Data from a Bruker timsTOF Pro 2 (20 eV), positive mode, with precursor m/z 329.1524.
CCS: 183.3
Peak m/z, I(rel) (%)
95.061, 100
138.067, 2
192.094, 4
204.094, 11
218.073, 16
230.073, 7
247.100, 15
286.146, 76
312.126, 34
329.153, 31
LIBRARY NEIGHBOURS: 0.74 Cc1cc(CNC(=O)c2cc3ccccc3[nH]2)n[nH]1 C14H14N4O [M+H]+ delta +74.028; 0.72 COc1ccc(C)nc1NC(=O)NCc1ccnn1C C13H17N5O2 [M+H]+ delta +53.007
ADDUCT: [M+H]+
NEUTRAL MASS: 328.1448
CANDIDATE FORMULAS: C16H17FN6O (+1.0 ppm), C12H22F2N2O6 (+1.6 ppm), C16H25FN2S2 (+2.5 ppm), C19H16N6 (+4.5 ppm), C11H20N8O2S (+6.5 ppm); 49 CHNOPSFCl formulas within 10 ppm
FORMULA: C16H17FN6O
SMILES: Cc1cc(NC(=O)NCc2ccnn2C)nn1-c1cccc(F)c1
